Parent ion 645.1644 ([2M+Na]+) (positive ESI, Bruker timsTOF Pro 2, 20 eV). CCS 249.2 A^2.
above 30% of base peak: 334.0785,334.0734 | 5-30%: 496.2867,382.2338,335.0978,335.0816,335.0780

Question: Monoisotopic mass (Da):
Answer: 311.0875
Question: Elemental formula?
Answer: C12H17N5OS2
Question: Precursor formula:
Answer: C24H34N10NaO2S4+
